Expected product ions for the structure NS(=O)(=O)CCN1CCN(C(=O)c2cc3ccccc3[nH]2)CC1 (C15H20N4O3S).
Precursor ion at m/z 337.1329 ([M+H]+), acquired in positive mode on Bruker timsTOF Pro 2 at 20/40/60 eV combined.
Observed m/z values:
mz,intensity
144.0448,100
194.0962,66
337.1333,43
89.0386,32
116.0498,31
99.0919,17
220.0752,7
113.1076,6
Ion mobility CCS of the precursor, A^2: 185.5
